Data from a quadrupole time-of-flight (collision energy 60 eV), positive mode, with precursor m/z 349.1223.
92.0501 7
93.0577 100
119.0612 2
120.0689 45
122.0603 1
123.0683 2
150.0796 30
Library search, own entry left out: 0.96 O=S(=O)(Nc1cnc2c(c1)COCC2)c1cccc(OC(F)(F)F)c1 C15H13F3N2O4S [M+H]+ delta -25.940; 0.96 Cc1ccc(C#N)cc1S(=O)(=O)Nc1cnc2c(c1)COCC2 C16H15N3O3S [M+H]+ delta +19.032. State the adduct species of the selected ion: [M+H]+. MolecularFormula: C17H20N2O4S. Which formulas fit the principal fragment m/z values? 150.0796 C8H10N2O+; 120.0689 C7H8N2+; 93.0577 C6H7N+. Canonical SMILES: COc1c(C)cc(S(=O)(=O)Nc2cnc3c(c2)COCC3)cc1C.
